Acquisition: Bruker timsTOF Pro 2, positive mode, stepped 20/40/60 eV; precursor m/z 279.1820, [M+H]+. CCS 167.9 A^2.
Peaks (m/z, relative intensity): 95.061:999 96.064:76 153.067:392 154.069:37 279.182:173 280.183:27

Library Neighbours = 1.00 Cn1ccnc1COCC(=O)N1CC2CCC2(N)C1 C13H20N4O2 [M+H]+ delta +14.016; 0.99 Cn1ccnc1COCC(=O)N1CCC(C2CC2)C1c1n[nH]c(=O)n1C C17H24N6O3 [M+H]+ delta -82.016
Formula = C14H22N4O2
Fragments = 153.067 C7H9N2O2+, 95.061 C5H7N2+
Smiles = Cn1ccnc1COCC(=O)N1CC(N)C2(CCC2)C1
Name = 1-{8-amino-6-azaspiro[3.4]octan-6-yl}-2-[(1-methyl-1H-imidazol-2-yl)methoxy]ethan-1-one
